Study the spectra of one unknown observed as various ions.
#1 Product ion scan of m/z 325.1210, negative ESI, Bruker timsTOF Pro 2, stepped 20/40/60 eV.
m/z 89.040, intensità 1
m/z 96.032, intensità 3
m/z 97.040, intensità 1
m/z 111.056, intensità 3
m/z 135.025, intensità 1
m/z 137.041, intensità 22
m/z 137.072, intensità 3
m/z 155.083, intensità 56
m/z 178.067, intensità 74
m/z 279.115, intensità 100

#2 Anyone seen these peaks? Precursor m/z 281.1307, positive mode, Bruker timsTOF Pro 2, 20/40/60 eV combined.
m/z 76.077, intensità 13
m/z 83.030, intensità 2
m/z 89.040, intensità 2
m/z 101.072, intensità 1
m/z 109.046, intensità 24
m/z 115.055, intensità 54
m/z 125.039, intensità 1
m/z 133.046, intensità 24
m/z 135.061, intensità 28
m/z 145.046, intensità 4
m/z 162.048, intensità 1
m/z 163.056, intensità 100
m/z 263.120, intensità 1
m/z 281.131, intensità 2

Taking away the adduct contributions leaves 280.1228 from 325.1210 as [M+HCOO]-, 280.1234 from 281.1307 as [M+H]+.
Question: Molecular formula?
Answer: C14H17FN2O3
Question: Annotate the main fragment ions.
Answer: from the [M+HCOO]- precursor, 279.115 C14H16FN2O3-, 178.067 C10H9FNO-, 137.041 C8H6FO-
Question: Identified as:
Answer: 1-[1-(7-fluoro-1-benzofuran-2-yl)ethyl]-3-[(2R)-2-hydroxypropyl]urea
Question: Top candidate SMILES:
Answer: CC(O)CNC(=O)NC(C)c1cc2cccc(F)c2o1
